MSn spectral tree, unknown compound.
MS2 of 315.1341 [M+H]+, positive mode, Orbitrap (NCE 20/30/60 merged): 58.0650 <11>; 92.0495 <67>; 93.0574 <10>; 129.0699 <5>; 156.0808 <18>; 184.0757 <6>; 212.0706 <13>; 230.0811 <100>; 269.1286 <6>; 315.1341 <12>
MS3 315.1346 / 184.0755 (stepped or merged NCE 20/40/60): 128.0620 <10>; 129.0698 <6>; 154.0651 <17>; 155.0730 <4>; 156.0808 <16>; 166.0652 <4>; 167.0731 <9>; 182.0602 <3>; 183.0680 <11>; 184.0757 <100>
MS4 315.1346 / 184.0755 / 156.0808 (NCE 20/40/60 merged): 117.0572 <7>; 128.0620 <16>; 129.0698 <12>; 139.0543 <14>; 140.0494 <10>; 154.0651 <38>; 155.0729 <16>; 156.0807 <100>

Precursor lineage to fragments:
C17H19N2O4+, minus C5H9NO3 gives C12H10NO+, minus CO gives C11H10N+
formula: C17H18N2O4
smiles: CC(C)(NC(=O)c1cccc(OCc2cccnc2)c1)C(=O)O
name: 2-methyl-2-({3-[(pyridin-3-yl)methoxy]phenyl}formamido)propanoic acid
